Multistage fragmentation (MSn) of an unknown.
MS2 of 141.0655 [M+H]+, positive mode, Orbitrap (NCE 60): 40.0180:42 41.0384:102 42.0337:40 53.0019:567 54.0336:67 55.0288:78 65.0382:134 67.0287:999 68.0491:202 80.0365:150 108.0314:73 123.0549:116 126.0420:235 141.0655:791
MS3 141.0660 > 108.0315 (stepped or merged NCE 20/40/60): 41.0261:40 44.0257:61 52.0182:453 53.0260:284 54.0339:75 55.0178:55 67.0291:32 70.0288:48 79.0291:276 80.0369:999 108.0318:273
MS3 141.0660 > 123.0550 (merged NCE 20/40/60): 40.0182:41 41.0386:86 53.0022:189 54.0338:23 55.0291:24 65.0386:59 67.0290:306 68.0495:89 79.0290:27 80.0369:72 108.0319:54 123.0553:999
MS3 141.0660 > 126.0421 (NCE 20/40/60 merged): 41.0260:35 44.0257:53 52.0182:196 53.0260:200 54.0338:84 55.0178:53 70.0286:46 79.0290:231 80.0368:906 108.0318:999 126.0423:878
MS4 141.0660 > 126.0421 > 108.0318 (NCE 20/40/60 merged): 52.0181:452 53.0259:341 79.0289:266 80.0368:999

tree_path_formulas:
C6H9N2O2+ -(CH5O)-> C5H4N2O+
C6H9N2O2+ -(H2O)-> C6H7N2O+
C6H9N2O2+ -(CH3)-> C5H6N2O2+ -(H2O)-> C5H4N2O+
State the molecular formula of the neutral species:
C6H8N2O2
Compound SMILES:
CCc1cc(C(=O)O)n[nH]1
